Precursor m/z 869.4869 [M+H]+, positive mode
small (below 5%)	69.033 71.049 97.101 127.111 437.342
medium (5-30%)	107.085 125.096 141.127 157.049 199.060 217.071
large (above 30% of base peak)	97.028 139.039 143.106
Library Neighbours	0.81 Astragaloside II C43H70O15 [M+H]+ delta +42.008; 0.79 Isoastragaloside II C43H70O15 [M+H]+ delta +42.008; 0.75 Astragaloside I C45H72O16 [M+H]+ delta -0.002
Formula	C45H72O16
Fragments	217.071 C9H13O6+, 199.060 C9H11O5+, 157.049 C7H9O4+, 143.106 C8H15O2+, 141.127 C9H17O+, 139.039 C7H7O3+, 125.096 C8H13O+, 97.028 C5H5O2+
Rdbe	10
Class	Steroids and steroid derivatives / Steroidal glycosides
Groups	ester, alcohol, glycoside, steroid-type tetracycle
Smiles	CC(=O)OC1COC(OC2CCC34CC35CCC3(C)C(C6(C)CCC(C(C)(C)O)O6)C(O)CC3(C)C5CC(OC3OC(CO)C(O)C(O)C3O)C4C2(C)C)C(OC(C)=O)C1O
Name	Isoastragaloside I
Instrument	Orbitrap ID-X
Collision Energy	NCE 20
